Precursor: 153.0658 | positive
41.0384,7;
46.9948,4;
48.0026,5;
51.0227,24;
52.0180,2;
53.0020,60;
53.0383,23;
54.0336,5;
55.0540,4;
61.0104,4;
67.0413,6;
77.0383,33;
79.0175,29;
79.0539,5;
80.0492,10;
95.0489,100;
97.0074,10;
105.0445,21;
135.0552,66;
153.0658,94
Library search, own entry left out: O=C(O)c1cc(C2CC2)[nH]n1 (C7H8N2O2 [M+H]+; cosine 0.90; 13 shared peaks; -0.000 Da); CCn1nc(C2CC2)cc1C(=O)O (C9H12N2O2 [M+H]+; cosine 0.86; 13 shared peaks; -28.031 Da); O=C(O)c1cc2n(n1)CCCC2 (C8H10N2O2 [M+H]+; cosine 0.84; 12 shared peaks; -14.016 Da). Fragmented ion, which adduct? [M+H]+. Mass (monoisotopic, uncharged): 152.0586. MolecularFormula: C7H8N2O2. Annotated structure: O=C(O)c1cc2n(n1)CCC2. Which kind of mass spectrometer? Orbitrap ID-X. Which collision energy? NCE 60.
